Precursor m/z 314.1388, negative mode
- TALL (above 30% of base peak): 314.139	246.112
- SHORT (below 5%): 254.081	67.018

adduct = [M-H]-
candidate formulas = C10H25N3O6S (-1.0 ppm), C18H21NO4 (-3.1 ppm), C12H26ClNO6 (+3.8 ppm), C10H23ClFN5O3 (-4.0 ppm), C11H26NO7P (+4.4 ppm); 17 CHNOPSFCl formulas within 5 ppm
formula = C18H21NO4
precursor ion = C18H20NO4-
fragments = 246.112 C14H16NO3-
groups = ester, ketone, furan
smiles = CC1=C(C(=O)OC(C)C)C(c2ccco2)C2=C(CCCC2=O)N1
instrument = Orbitrap ID-X
collision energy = 20% (normalized)
